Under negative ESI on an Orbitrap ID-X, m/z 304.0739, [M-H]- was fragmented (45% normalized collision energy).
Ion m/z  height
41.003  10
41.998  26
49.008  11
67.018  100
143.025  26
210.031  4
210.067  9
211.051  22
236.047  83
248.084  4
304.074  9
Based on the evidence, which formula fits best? C17H11N3O3
Formula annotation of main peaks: 236.047 C13H6N3O2-, 210.067 C12H8N3O-, 49.008 C4H-, 41.998 CNO-
In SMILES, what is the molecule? O=C(Nc1cccc(-c2nc3ncccc3o2)c1)c1ccco1
